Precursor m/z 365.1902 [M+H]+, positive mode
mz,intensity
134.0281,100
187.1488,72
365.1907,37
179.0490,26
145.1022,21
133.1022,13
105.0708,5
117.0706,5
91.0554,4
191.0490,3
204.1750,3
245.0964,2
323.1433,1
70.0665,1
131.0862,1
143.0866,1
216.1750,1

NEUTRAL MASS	364.1821
FORMULA	C19H28N2O3S
FRAGMENTS	187.1488 C14H19+, 145.1022 C11H13+, 134.0281 C4H8NO2S+, 133.1022 C10H13+, 105.0708 C8H9+
DIAGNOSTIC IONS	91.0554 = benzyl/tropylium
NAME	2-(2-oxo-2-{2-[4-(propan-2-yl)phenyl]piperidin-1-yl}ethyl)-1lambda6,2-thiazolidine-1,1-dione
SMILES	CC(C)c1ccc(C2CCCCN2C(=O)CN2CCCS2(=O)=O)cc1
INSTRUMENT	Bruker timsTOF Pro 2
COLLISION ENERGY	stepped 20/40/60 eV
CCS	190.7
